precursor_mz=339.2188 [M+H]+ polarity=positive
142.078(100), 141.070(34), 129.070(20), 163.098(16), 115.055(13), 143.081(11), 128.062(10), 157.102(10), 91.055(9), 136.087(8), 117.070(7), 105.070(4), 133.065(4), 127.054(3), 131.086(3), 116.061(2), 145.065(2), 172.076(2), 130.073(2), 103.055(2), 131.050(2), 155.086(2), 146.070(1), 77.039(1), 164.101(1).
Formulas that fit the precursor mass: C20H26N4O (+2.5 ppm), C20H34S2 (+3.9 ppm), C17H32F2O2S (+7.1 ppm); 24 CHNOPSFCl formulas within 10 ppm
Best-fit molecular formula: C20H26N4O
What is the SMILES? CCC(C)(C)c1ccccc1C(=O)N1CCn2c(nnc2C2CC2)C1
Instrument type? Bruker timsTOF Pro 2
Collision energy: 60 eV
CCS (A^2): 186.2
